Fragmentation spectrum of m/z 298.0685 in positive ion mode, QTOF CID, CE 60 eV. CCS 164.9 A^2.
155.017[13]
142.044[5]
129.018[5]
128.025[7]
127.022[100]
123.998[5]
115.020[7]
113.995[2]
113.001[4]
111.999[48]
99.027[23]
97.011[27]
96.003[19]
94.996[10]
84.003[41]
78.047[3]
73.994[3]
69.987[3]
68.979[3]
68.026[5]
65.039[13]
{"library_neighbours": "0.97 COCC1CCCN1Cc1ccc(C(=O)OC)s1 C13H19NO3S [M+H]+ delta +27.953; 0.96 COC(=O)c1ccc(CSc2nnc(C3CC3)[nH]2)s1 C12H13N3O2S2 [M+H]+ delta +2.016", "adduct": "[M+H]+", "neutral_mass": "297.0606", "candidate_formulas": "C12H15N3O2S2 (+2.2 ppm), C11H17ClFNO3S (+3.5 ppm), C10H17FNO4PS (+4.1 ppm); 52 CHNOPSFCl formulas within 10 ppm", "formula": "C12H15N3O2S2", "smiles": "CCn1c(C)nnc1SCc1ccc(C(=O)OC)s1"}
